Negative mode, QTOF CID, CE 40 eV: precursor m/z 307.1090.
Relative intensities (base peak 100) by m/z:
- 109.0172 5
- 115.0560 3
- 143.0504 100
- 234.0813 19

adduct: [M-H]-
candidate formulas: C9H18FN6O3P (+0.2 ppm), C18H16N2O3 (+0.6 ppm), C13H22F2N2S2 (-9.6 ppm); 45 CHNOPSFCl formulas within 10 ppm
formula: C18H16N2O3
fragments: 143.0504 C10H7O-; 115.0560 C9H7-
smiles: COc1ccc(NC(=O)COc2ccc3ccccc3c2)cn1
